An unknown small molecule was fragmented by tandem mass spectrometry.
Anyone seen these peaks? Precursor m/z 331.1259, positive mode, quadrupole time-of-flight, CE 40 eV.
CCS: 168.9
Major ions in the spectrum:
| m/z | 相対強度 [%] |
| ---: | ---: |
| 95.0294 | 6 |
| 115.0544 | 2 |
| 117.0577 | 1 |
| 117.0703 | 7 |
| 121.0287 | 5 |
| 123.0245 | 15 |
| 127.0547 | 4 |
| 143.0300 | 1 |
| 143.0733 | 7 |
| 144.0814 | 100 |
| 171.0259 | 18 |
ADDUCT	[M+H]+
FORMULA	C18H16F2N2O2
SMILES	O=C(NCCc1c[nH]c2ccccc12)c1ccccc1OC(F)F
